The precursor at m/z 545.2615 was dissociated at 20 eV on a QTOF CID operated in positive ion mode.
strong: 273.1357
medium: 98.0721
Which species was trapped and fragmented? [2M+H]+. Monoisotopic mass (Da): 272.1273. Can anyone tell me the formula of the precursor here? C28H33N8O4+. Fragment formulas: 273.1357 C14H17N4O2+, 98.0721 C4H8N3+. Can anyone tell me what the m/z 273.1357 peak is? C14H17N4O2+. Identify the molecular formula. C14H16N4O2. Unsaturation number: 9. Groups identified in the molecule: alcohol; urea; benzene ring; pyrazole. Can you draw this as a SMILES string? O=C(NCc1cc[nH]n1)NC1c2ccccc2CC1O.
